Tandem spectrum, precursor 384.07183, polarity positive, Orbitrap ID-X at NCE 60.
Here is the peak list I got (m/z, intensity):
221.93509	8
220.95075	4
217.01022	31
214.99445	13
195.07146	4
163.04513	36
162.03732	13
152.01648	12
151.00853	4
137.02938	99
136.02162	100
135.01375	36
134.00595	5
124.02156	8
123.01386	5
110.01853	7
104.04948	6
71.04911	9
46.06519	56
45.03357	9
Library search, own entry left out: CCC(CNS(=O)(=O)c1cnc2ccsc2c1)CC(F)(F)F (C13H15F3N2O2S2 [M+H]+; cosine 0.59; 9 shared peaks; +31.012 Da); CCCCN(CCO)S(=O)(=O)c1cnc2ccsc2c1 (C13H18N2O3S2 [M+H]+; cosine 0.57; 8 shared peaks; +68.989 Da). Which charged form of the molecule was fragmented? [M+H]+. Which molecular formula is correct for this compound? C12H21N3O5S3. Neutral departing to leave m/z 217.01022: C5H13NO3S. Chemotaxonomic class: Thienothiazines. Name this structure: Brinzolamide. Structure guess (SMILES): CCNC1CN(CCCOC)S(=O)(=O)c2sc(S(N)(=O)=O)cc21.
